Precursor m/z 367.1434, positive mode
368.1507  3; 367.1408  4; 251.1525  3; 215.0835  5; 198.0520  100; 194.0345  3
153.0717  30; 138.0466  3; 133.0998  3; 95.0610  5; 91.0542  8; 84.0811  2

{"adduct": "[M+Na]+", "candidate_formulas": "C19H21FN2O3 (+1.6 ppm), C14H27F2O5P (-6.5 ppm), C14H30ClO5P (+6.5 ppm); 63 CHNOPSFCl formulas within 10 ppm", "formula": "C19H21FN2O3", "fragments": "198.0520 C10H9NNaO2+; 153.0717 C9H10FO+; 91.0542 C7H7+", "name": "N-[1-(3-fluoro-4-methoxyphenyl)ethyl]-2-oxo-1,2,5,6,7,8-hexahydroquinoline-3-carboxamide", "smiles": "COc1ccc(C(C)NC(=O)c2cc3c([nH]c2=O)CCCC3)cc1F", "instrument": "Bruker timsTOF Pro 2", "collision_energy": "40 eV", "ccs": "193.0"}
